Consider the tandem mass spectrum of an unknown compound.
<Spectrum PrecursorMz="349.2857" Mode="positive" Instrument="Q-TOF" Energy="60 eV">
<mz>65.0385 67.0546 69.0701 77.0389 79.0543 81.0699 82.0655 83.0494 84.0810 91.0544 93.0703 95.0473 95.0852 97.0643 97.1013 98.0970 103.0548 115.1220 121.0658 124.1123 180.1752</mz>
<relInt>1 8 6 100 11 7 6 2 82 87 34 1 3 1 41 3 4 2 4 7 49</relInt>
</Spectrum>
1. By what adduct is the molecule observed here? [M+H]+
2. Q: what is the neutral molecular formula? C21H36N2O2
3. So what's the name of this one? N-methyl-N-[1-(4-methylcyclohexyl)piperidin-4-yl]-6-oxaspiro[2.5]octane-1-carboxamide
4. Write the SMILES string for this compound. CC1CCC(N2CCC(N(C)C(=O)C3CC34CCOCC4)CC2)CC1
